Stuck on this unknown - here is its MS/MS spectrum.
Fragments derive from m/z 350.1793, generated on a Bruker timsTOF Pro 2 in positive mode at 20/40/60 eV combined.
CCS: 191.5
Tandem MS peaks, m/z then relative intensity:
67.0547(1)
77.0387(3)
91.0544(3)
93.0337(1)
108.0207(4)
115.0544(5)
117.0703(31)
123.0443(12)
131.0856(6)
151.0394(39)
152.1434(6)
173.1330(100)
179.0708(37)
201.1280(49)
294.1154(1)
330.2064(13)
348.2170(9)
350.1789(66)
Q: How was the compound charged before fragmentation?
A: [M+H]+
Q: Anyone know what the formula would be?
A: C19H27NO3S
Q: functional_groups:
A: amide, sulfone, benzene ring
Q: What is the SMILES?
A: O=C(NCC1CCS(=O)(=O)C1)C1(c2ccc(C(C)(C)C)cc2)CC1
Q: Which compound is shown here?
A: 1-(4-tert-butylphenyl)-N-[(1,1-dioxo-1lambda6-thiolan-3-yl)methyl]cyclopropane-1-carboxamide
